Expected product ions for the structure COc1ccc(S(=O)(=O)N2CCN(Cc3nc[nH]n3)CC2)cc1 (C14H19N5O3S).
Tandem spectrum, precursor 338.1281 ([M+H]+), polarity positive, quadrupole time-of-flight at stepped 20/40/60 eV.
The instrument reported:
x <- c(269.0960, 338.1285, 125.0825, 97.0764, 82.0406, 111.0669, 171.0114, 137.0825)
height <- c(100, 74, 43, 16, 12, 9, 8, 7)
assignment <- c("C12H17N2O3S+", "C14H20N5O3S+", "C5H9N4+", "C5H9N2+", "C3H4N3+", "C4H7N4+", "C7H7O3S+", "C6H9N4+")
Ion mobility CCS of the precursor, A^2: 179.7
